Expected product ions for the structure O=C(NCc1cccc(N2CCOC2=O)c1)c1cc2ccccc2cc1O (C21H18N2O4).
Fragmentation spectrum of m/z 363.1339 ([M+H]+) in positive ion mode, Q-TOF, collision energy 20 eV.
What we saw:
(171.0448 100), (346.1088 17), (363.1352 13), (176.0713 12), (193.0975 2)
Ion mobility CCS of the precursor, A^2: 184.6
